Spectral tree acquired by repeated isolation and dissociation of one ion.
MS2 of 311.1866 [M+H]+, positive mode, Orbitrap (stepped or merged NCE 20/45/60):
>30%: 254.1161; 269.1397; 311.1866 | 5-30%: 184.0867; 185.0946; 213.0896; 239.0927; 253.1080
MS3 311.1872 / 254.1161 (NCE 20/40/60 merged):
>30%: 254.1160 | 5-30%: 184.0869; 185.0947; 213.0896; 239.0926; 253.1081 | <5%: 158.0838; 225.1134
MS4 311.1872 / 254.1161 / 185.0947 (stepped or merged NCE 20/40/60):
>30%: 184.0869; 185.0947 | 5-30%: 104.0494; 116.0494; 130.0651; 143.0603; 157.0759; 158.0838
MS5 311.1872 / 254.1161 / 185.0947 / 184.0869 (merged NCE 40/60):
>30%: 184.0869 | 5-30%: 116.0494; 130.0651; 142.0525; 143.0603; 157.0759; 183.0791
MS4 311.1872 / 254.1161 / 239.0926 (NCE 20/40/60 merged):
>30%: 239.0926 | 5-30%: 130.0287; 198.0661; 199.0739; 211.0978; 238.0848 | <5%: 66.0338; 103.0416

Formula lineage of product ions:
C18H23N4O+, minus C4H9 gives C14H14N4O+, minus C3H3NO gives C11H11N3+, minus H gives C11H10N3+
C18H23N4O+, minus C4H9 gives C14H14N4O+, minus CH3 gives C13H11N4O+
Q: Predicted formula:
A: C18H22N4O
Q: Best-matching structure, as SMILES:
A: COc1ccccc1-c1c(C)nn2c(NC(C)C)cc(C)nc12
